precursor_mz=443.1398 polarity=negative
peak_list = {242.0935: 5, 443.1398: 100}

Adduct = [M-H]-
Candidate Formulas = C21H24N4O5S (+0.8 ppm), C14H30ClN6O4PS (-1.0 ppm), C19H26F2N4O2S2 (+1.2 ppm), C13H28N6O7S2 (+2.2 ppm), C17H24N4O10 (-4.9 ppm); 130 CHNOPSFCl formulas within 5 ppm
Formula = C21H24N4O5S
Groups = amide; methoxy; aniline nitrogen; sulfonamide; benzene ring; pyrrolidine; furan
Smiles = COc1ccc(NS(=O)(=O)c2cc(-c3[nH]ncc3C(=O)N3CCCC3)oc2C)c(C)c1
Name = N-(4-METHOXY-2-METHYLPHENYL)-2-METHYL-5-[4-(PYRROLIDINE-1-CARBONYL)-1H-PYRAZOL-5-YL]FURAN-3-SULFONAMIDE
Instrument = Orbitrap ID-X
Collision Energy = NCE 20
